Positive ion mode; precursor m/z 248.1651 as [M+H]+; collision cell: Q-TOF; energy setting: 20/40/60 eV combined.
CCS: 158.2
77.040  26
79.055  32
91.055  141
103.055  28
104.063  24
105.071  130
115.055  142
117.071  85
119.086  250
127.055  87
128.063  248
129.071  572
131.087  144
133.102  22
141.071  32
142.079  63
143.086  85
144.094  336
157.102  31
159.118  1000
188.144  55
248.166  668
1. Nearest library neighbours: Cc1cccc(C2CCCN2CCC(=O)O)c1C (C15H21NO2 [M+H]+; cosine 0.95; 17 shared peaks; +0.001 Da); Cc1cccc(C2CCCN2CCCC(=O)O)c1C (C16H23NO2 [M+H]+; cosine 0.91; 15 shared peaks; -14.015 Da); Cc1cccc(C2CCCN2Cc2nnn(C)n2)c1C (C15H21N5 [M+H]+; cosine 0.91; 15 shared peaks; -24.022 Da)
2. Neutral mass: 247.1572
3. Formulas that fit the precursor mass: C15H21NO2 (+2.4 ppm), C10H22ClN5 (+5.9 ppm), C8H18FN7O (+8.6 ppm); 5 CHNOPSFCl formulas within 10 ppm
4. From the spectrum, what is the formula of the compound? C15H21NO2
5. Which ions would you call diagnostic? 91.055 = benzyl/tropylium
6. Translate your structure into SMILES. Cc1ccc(C2CCCN2CCC(=O)O)cc1C
